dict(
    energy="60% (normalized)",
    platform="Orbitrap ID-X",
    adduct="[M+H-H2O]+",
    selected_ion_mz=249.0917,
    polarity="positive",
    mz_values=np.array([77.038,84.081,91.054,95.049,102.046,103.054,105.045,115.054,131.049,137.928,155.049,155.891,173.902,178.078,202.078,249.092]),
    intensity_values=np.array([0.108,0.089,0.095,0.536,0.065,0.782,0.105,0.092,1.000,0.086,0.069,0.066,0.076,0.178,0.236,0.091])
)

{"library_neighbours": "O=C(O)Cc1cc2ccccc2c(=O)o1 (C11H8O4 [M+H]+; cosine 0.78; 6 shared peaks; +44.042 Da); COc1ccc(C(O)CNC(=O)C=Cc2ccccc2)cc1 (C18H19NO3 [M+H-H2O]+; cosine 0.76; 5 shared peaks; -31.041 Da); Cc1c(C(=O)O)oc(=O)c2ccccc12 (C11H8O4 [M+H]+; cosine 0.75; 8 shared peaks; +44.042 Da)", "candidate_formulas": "C9H16ClFN4O2 (+1.5 ppm), C17H14O3 (+2.6 ppm), C15H16F2S (+3.4 ppm); 13 CHNOPSFCl formulas within 5 ppm", "formula": "C17H14O3", "rdbe": "11", "name": "2-HBA", "smiles": "O=C(C=Cc1ccccc1O)C=Cc1ccccc1O"}
